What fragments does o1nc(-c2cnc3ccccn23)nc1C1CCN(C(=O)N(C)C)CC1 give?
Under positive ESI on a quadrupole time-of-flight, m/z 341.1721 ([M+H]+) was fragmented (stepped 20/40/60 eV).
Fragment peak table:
- pk 72.045 14
- pk 78.035 11
- pk 105.045 4
- pk 118.053 8
- pk 144.056 40
- pk 157.051 8
- pk 159.067 53
- pk 160.053 32
- pk 185.046 9
- pk 213.078 2
- pk 227.093 2
- pk 268.120 17
- pk 296.115 6
- pk 341.173 100
CCS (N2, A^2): 186.0
